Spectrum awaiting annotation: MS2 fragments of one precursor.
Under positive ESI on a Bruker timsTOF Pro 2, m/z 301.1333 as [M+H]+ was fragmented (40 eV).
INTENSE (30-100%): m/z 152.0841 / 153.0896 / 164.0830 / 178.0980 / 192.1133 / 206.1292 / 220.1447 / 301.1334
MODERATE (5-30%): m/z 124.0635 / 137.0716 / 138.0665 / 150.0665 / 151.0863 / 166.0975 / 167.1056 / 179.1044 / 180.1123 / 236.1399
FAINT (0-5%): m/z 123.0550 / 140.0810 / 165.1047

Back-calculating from [M+H]+, 301.1333 - 1.0073 yields a neutral mass of 300.1260 Da.
Even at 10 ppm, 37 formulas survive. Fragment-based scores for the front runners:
C12H20N4O3S +1.4 ppm, 94%
C8H19F2N6O2P -5.0 ppm, 83%
C11H23Cl2FN4 -7.9 ppm, 81%
C12H17FN4O4 +8.8 ppm, 94%
C8H22ClN6O2P +9.9 ppm, 84%
In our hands C12H20N4O3S and C12H17FN4O4 covered the product ions equally; we went with C12H20N4O3S (+1.4 ppm, RDBE 5).
Main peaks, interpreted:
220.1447 C12H18N3O+, loss of H3NO2S
206.1292 C11H16N3O+, loss of CH5NO2S
192.1133 C10H14N3O+, loss of C2H7NO2S
178.0980 C9H12N3O+, loss of C3H9NO2S
164.0830 C8H10N3O+, loss of C4H11NO2S
138.0665 C6H8N3O+, loss of C6H13NO2S
124.0635 C6H8N2O+, loss of C6H13N2O2S
Spectrum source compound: COc1nc(C)cc(N2CC(C)C(CS(N)(=O)=O)C2)n1, C12H20N4O3S.
